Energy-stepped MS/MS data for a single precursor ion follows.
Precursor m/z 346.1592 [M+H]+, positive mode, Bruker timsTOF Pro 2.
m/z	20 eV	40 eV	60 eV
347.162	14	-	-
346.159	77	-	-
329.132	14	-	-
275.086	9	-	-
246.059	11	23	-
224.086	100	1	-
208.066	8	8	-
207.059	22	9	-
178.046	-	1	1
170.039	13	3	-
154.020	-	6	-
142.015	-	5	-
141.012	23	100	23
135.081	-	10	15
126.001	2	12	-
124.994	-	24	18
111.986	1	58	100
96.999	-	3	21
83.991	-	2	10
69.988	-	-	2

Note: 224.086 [C10H14N3OS+] is the top peak at low CE, replaced by 111.986 [C4H2NOS+] once the energy is high.
FRAGMENTS	329.132 C18H21N2O2S+; 224.086 C10H14N3OS+; 207.059 C10H11N2OS+; 170.039 C6H8N3OS+; 141.012 C5H5N2OS+; 135.081 C9H11O+; 126.001 C5H4NOS+; 124.994 C5H3NOS+
FORMULA	C18H23N3O2S
SMILES	Cc1cccc(C)c1OC1CCN(C(=O)c2csc(CN)n2)CC1
